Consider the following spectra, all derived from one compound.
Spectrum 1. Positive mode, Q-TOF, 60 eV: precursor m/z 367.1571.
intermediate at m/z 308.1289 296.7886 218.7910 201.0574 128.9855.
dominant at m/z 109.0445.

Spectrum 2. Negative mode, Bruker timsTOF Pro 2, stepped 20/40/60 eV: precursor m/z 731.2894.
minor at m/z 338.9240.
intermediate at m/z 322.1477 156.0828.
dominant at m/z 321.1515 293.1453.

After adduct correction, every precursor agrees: 366.1498 from 367.1571 as [M+H]+; 366.1483 from 731.2894 as [2M-H]-.
Q: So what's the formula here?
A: C20H19FN4O2
Q: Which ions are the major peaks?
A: from the [M+H]+ precursor, 109.0445 C7H6F+
Q: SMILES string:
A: Cc1c(C(=O)O)nnn1-c1cccc2c1CCN(Cc1ccccc1F)C2
Q: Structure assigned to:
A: 1-{2-[(2-fluorophenyl)methyl]-1,2,3,4-tetrahydroisoquinolin-5-yl}-5-methyl-1H-1,2,3-triazole-4-carboxylic acid
